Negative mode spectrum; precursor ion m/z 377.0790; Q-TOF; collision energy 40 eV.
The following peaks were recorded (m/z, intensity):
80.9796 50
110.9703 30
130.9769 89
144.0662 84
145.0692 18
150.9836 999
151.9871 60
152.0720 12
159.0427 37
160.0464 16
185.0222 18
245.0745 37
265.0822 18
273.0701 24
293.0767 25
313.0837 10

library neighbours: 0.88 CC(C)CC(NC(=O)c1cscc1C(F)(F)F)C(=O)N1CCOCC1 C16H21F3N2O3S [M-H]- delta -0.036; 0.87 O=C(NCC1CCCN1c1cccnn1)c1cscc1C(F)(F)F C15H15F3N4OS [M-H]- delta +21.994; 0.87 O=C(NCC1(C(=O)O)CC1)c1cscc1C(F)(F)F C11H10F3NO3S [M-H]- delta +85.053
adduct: [M-H]-
neutral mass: 378.0861
formula: C15H17F3N2O4S
fragments: 150.9836 C5H2F3S-, 130.9769 C5HF2S-, 80.9796 C4HS-
smiles: CC(C)C(C(=O)O)N1CCC(NC(=O)c2cscc2C(F)(F)F)C1=O
